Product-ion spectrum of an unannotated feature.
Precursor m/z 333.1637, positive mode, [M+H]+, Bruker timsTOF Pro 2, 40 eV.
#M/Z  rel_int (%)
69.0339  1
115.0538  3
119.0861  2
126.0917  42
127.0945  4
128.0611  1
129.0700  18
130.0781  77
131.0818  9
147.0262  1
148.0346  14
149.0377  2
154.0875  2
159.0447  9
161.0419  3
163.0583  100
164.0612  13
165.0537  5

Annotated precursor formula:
C18H25N2O2S+
Molecular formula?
C18H24N2O2S
Translate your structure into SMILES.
CCC(C(=O)NC1CCSc2ccc(C)cc21)N1CCCC1=O
